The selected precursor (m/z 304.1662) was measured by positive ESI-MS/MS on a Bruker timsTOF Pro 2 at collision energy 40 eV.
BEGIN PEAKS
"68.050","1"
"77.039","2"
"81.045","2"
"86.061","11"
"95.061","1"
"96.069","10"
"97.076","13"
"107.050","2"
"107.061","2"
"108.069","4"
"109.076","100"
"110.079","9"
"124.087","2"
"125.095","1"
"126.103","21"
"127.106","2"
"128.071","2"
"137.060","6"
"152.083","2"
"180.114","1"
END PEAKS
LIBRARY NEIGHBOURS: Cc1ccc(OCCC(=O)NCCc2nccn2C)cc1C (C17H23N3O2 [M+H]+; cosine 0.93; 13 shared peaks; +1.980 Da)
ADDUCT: [M+H]+
NEUTRAL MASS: 303.1583
CANDIDATE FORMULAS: C11H24F3N3OS (-1.0 ppm), C13H22FN3O4 (-1.7 ppm), C16H21N3O3 (+2.1 ppm), C10H22N7O2P (+5.5 ppm); 20 CHNOPSFCl formulas within 10 ppm
FORMULA: C16H21N3O3
PRECURSOR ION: C16H22N3O3+
SMILES: COc1ccc(OCCC(=O)NCCc2nccn2C)cc1
